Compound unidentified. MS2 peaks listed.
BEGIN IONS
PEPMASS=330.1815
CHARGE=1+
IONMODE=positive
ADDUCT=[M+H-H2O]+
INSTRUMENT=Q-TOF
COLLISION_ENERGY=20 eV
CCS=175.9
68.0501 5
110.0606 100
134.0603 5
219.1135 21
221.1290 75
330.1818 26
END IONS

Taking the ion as [M+H-H2O]+, the neutral mass is 330.1815 + 17.0033 = 347.1848 Da.
Of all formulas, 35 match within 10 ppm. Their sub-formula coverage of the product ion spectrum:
C18H25N3O4 +0.8 ppm, 100%
C11H25N9O2S -1.2 ppm, 100%
C14H21N9O2 +8.5 ppm, 100%
The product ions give C18H25N3O4 and C14H21N9O2 the same support; formula: C18H25N3O4 (+0.8 ppm, RDBE 8).
Interpreting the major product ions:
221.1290 C12H17N2O2+, loss of C6H7NO
219.1135 C12H15N2O2+, loss of C6H9NO
134.0603 C8H8NO+, loss of C10H16N2O2
110.0606 C6H8NO+, loss of C12H16N2O2
68.0501 C4H6N+, loss of C14H18N2O3
For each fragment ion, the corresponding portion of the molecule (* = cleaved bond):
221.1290 *CN1CCC(Oc2ccnc(C(*)=O)c2)CC1
219.1135 *CN1CCC(Oc2ccnc(C(*)=O)c2)CC1
110.0606 *CN1CCC(O*)CC1
Compound: NC(=O)c1cc(OC2CCN(CC3CCC4(COC4)O3)CC2)ccn1; Formula: C18H25N3O4
